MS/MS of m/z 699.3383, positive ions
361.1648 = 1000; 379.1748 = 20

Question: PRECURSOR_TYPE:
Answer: [2M+Na]+
Question: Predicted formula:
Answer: C19H22N4O2
Question: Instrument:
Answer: Bruker timsTOF Pro 2
Question: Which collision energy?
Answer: 20 eV
Question: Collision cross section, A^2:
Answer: 269.4
